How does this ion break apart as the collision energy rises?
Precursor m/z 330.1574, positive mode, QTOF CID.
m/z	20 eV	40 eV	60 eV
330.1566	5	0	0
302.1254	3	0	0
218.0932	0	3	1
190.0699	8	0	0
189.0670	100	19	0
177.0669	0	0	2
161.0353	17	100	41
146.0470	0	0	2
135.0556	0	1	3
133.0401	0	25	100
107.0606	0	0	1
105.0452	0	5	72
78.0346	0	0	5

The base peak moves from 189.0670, C10H9N2O2+, at the lowest energy to 133.0401, C7H5N2O+, at the highest.
{"adduct": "[M+H]+", "fragments": "189.0670 C10H9N2O2+; 161.0353 C8H5N2O2+; 133.0401 C7H5N2O+; 105.0452 C6H5N2+", "formula": "C16H19N5O3", "smiles": "o1nc(C(C)(C)NC(=O)c2ccc3[nH]c(OCC)nc3c2)nc1C"}
